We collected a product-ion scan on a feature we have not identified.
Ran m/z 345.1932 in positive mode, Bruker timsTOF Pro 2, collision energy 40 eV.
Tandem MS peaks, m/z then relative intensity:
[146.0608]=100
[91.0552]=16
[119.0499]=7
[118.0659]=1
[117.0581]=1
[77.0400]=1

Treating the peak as [M+H]+ leaves a neutral of 345.1932 - 1.0073 = 344.1859 Da.
Tolerance 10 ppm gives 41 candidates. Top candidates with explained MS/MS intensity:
C15H25FN4O4 -0.2 ppm, 100%
C18H24N4O3 +3.1 ppm, 100%
C23H24N2O -8.5 ppm, 100%
Candidates C18H24N4O3 and C23H24N2O explain the spectrum equally; C18H24N4O3 is correct (+3.1 ppm, RDBE 9).
The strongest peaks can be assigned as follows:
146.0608 C9H8NO+, loss of C9H17N3O2
119.0499 C8H7O+, loss of C10H18N4O2
91.0552 C7H7+, loss of C11H18N4O3; benzyl/tropylium
Fragmentation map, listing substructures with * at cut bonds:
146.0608 *Cc1ccc(OC)c(C#N)c1
119.0499 *Cc1ccc(OC)c(*)c1
The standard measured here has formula C18H24N4O3 and structure COCCN1C(=O)NC2CN(Cc3ccc(OC)c(C#N)c3)CCC21.
WARNING: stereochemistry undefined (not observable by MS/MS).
